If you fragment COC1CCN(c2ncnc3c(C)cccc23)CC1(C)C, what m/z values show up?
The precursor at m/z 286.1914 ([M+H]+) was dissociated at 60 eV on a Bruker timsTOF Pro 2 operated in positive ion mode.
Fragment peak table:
| m/z | rel. int. | ion |
|---|---|---|
| 91.0546 | 11 | C7H7+ |
| 116.0498 | 13 |  |
| 118.0654 | 16 |  |
| 130.0530 | 14 | C8H6N2+ |
| 130.0657 | 3 |  |
| 131.0630 | 5 |  |
| 143.0608 | 25 | C9H7N2+ |
| 145.0766 | 36 | C9H9N2+ |
| 157.0640 | 100 |  |
| 159.0893 | 8 |  |
| 160.0879 | 6 | C9H10N3+ |
| 170.0711 | 5 | C10H8N3+ |
| 171.0803 | 12 |  |
| 172.0875 | 79 | C10H10N3+ |
| 186.1030 | 6 | C11H12N3+ |
Collision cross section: 167.1
